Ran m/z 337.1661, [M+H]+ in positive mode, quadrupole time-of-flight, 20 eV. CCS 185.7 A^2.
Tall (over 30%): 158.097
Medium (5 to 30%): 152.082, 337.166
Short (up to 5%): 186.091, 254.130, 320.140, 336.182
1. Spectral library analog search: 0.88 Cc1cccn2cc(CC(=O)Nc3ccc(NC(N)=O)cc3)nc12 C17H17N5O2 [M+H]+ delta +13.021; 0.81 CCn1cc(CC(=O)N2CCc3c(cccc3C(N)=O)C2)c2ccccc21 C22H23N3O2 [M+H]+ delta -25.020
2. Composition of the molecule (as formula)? C19H20N4O2
3. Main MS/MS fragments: 158.097 C11H12N+, 152.082 C7H10N3O+
4. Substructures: amide, urea, benzene ring, indole
5. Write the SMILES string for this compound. CCn1cc(CC(=O)Nc2ccc(NC(N)=O)cc2)c2ccccc21
6. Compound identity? N-[4-(carbamoylamino)phenyl]-2-(1-ethyl-1H-indol-3-yl)acetamide
